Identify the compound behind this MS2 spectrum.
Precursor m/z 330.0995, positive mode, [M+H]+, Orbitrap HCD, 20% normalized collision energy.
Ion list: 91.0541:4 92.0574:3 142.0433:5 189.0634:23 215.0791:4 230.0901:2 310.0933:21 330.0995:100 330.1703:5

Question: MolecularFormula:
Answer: C13H14F3N5S
Question: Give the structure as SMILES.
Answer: Cc1nsc(N2CCN(c3ccc(C(F)(F)F)cn3)CC2)n1
